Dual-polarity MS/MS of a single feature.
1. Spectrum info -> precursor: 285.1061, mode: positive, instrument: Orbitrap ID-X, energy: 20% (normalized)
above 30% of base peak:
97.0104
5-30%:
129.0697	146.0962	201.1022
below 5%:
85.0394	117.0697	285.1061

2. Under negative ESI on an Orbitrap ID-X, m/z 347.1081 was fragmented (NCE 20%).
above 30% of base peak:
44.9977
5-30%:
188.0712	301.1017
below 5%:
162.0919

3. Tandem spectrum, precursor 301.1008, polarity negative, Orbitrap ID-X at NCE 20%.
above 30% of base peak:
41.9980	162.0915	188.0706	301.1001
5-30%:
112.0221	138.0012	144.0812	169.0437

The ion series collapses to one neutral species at 302.1094 from 285.1061 as [M+H-H2O]+; 302.1099 from 347.1081 as [M+HCOO]-; 302.1081 from 301.1008 as [M-H]-.
Formula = C16H18N2O2S
Fragments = from the [M+HCOO]- precursor, 301.1017 C16H17N2O2S-; 188.0712 C11H10NO2-
Smiles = O=C(NCc1cccs1)NCC1(O)CCc2ccccc21
